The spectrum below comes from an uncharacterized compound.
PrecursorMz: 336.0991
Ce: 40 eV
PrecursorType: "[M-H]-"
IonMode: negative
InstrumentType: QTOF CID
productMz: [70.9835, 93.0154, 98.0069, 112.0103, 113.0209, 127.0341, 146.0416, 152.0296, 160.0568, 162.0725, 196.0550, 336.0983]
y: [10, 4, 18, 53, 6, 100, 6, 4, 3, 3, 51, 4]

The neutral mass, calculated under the [M-H]- assumption, is 336.0991 + 1.0073 = 337.1064 Da.
Formula: C16H17F2N3OS, +1.0 ppm, RDBE 9 (one of 72 candidates at 10 ppm).
Consistent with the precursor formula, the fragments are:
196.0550 C8H10N3OS-, loss of C8H6F2
146.0416 C9H5FN-, loss of C7H11FN2OS
113.0209 C6H3F2-, loss of C10H13N3OS
112.0103 C4H4N2S-, loss of C12H12F2NO
98.0069 C4H4NS-, loss of C12H12F2N2O
The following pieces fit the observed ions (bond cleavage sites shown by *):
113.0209 *c1ccc(F)cc1F
98.0069 *c1snc(C)c1*
Identified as CNc1snc(C)c1C(=O)NC1CC(c2ccc(F)cc2F)C1 (molecular formula C16H17F2N3OS).
